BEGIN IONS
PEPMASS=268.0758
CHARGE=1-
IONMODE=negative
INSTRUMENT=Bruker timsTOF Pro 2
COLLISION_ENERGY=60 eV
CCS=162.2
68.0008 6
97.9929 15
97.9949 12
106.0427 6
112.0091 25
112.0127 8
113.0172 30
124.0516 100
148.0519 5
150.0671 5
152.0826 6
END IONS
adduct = [M-H]-
neutral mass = 269.0834
precursor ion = C11H14N3O3S-
fragments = 113.0172 C4H5N2S-; 97.9949 C3H2N2S-; 68.0008 C2N2O-
formula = C11H15N3O3S
rdbe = 6
groups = carboxylic acid, amide, tertiary amine, pyrrolidine, thiazole
smiles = N(C(=O)CN1CCCC1C(=O)O)c1nc(C)cs1
